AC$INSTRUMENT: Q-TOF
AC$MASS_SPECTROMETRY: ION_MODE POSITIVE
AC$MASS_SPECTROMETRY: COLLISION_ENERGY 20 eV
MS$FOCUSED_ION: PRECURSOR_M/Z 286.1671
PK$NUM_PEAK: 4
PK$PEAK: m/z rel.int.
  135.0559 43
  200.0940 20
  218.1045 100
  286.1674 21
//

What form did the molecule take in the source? [M+H]+. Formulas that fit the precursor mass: C15H19N5O (+3.0 ppm), C10H25FN3O3P (-6.8 ppm), C11H25ClFN3O2 (-7.4 ppm); 14 CHNOPSFCl formulas within 10 ppm. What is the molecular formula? C15H19N5O. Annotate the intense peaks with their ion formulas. 218.1045 C10H12N5O+; 200.0940 C10H10N5+; 135.0559 C7H7N2O+. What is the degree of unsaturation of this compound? 9. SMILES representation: O=C(Nc1ccnn1C1CCCC1)c1cc(C2CC2)[nH]n1. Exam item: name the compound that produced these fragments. N-(1-cyclopentyl-1H-pyrazol-5-yl)-5-cyclopropyl-1H-pyrazole-3-carboxamide.
